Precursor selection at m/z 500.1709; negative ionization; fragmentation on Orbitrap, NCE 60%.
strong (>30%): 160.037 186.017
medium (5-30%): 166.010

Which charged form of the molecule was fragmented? [M-H]-. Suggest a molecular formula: C28H22F3N5O. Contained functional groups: amide; benzene ring; pyrazole; trifluoromethyl. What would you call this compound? FGFR1/DDR2 inhibitor 1. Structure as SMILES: Cc1ccc(C(=O)Nc2cccc(C(F)(F)F)c2)cc1-c1ccc2c(-c3cnn(C4CC4)c3)n[nH]c2c1.
